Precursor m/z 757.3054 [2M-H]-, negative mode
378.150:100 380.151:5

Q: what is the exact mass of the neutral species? 379.1566. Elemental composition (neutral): C18H25N3O4S. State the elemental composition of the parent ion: C36H49N6O8S2-. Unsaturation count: 8. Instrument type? Bruker timsTOF Pro 2. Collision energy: 20 eV. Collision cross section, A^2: 265.0.
